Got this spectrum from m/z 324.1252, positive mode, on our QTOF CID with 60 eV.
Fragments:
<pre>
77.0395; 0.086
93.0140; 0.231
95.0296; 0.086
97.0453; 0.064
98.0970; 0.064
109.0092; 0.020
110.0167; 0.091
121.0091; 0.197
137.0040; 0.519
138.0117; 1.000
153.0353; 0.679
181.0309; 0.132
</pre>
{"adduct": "[M+H]+", "formula": "C16H18FNO5", "groups": "carboxylic acid; ester; amide; methoxy; benzene ring; piperidine; aryl fluoride", "smiles": "COC(=O)c1cc(F)cc(C(=O)N2CCCC(C)C2C(=O)O)c1"}
